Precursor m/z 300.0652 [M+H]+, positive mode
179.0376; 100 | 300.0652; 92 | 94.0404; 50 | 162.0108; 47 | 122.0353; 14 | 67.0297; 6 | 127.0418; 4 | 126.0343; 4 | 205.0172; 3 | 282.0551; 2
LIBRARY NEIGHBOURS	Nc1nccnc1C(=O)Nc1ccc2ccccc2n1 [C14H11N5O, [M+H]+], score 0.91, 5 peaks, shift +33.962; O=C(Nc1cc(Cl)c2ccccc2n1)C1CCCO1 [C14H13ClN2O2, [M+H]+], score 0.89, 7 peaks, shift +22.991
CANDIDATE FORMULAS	C14H10ClN5O (+1.8 ppm), C8H14FN3O6S (-2.7 ppm), C9H18NO6PS (-4.4 ppm), C9H10FN7O2S (-7.2 ppm), C15H13N3S2 (+9.5 ppm); 55 CHNOPSFCl formulas within 10 ppm
FORMULA	C14H10ClN5O
FRAGMENTS	179.0376 C9H8ClN2+, 162.0108 C9H5ClN+, 127.0418 C9H5N+, 122.0353 C5H4N3O+, 94.0404 C4H4N3+
SMILES	Nc1nccnc1C(=O)Nc1ccc2c(Cl)cccc2n1
NAME	3-amino-N-(5-chloroquinolin-2-yl)pyrazine-2-carboxamide
INSTRUMENT	Bruker timsTOF Pro 2
COLLISION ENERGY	20/40/60 eV combined
CCS	163.9
